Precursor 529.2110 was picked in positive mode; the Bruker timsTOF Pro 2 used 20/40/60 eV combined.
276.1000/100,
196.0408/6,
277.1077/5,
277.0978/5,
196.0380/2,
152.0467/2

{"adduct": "[2M+Na]+", "formula": "C16H15NO2", "groups": "ester; benzene ring; pyridine", "smiles": "O=C(OC1(C2CC2)CC1)c1nccc2ccccc12"}
